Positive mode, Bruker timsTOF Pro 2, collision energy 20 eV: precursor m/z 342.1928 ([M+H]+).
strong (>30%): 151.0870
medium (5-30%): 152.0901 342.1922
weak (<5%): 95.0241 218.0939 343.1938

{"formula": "C18H23N5O2", "groups": "amide, pyridine, piperazine, pyrazole", "smiles": "CC(C)Cn1cc(C(=O)N2CCN(C(=O)c3cccnc3)CC2)cn1", "name": "1-[1-(2-methylpropyl)-1H-pyrazole-4-carbonyl]-4-(pyridine-3-carbonyl)piperazine"}
